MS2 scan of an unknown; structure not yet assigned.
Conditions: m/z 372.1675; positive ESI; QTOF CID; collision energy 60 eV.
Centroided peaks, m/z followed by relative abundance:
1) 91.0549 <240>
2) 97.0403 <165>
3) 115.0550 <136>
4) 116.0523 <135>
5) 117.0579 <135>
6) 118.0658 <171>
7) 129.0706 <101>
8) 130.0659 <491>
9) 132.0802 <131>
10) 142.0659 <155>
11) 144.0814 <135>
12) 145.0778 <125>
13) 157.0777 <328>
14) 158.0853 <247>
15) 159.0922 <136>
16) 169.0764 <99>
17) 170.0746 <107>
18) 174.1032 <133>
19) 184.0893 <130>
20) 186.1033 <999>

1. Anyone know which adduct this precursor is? [M+H]+
2. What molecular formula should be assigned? C18H21N5O4
3. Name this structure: N-[1-(2-hydroxyethyl)-3-(2-methylphenyl)-1H-pyrazol-5-yl]-2-[(3-methyl-1,2,4-oxadiazol-5-yl)methoxy]acetamide
4. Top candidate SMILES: Cc1noc(COCC(=O)Nc2cc(-c3ccccc3C)nn2CCO)n1
